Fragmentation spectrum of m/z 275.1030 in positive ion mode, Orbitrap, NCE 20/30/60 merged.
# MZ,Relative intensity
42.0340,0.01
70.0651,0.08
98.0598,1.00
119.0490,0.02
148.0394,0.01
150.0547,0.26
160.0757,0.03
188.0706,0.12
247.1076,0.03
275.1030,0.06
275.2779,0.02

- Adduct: [M+H]+
- Molecular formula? C14H14N2O4
- Write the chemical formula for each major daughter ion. 188.0706 C11H10NO2+; 150.0547 C8H8NO2+; 98.0598 C5H8NO+
- Identity: 3-(6-Hydroxy-1-oxoisoindolin-2-yl)-1-methylpiperidine-2,6-dione
- Which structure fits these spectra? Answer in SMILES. CN1C(=O)CCC(N2Cc3ccc(O)cc3C2=O)C1=O
